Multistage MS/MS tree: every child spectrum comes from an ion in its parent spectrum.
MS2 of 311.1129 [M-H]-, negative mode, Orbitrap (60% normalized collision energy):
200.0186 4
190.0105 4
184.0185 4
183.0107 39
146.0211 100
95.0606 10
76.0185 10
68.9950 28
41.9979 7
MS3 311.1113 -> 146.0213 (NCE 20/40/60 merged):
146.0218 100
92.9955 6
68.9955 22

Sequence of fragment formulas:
C14H14F3N4O- -(C8H11N3O)-> C6H3F3N-
{"formula": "C14H15F3N4O", "smiles": "Cc1c(C(=O)NC(C)c2ccc(C(F)(F)F)nc2)cnn1C"}
